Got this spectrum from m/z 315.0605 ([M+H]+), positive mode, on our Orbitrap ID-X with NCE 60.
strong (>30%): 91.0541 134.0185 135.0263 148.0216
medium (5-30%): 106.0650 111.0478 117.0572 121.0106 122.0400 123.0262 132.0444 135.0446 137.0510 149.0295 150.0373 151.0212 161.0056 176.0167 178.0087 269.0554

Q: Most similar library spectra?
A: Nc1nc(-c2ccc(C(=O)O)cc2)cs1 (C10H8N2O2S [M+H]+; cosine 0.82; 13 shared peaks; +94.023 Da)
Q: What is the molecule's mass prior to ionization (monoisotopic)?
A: 314.0525
Q: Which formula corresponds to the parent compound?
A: C16H11FN2O2S
Q: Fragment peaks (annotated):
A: 269.0554 C15H10FN2S+, 176.0167 C9H6NOS+
Q: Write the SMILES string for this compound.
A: O=C(O)c1cccc(-c2csc(Nc3ccccc3F)n2)c1
Q: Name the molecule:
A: NF-kappaBeta activator 1
